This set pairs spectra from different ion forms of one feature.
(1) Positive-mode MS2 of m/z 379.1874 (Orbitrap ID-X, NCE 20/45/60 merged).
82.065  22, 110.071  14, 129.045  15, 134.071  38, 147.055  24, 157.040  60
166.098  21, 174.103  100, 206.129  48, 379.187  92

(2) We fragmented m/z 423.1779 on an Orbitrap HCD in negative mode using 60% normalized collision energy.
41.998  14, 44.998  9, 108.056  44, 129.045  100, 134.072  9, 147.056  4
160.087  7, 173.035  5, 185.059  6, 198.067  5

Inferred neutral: 378.1801 from 379.1874 as [M+H]+; 378.1797 from 423.1779 as [M+HCOO]-
- What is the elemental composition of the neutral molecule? C20H22N6O2
- Product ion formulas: from the [M+H]+ precursor, 206.129 C11H16N3O+, 174.103 C10H12N3+, 157.040 C9H5N2O+, 147.055 C8H7N2O+, 134.071 C7H8N3+
- Any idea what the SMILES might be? COC1CC(CNC(=O)c2cnc3cnccc3c2)N(c2cc(C)ncn2)C1
- Which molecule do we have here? N-{[(2S,4S)-4-methoxy-1-(6-methylpyrimidin-4-yl)pyrrolidin-2-yl]methyl}-1,7-naphthyridine-3-carboxamide
